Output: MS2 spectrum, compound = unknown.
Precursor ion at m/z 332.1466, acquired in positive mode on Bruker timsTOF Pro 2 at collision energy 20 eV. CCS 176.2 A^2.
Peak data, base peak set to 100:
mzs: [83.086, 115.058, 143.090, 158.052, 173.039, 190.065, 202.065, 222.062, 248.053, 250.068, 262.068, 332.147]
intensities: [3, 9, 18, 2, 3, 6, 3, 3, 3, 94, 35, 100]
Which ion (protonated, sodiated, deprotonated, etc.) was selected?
[M+H]+
Elemental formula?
C14H25N3O2S2
Canonical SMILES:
c1nc(S(=O)(=O)N2CCSCC2C(C)(C)C)cn1C(C)C
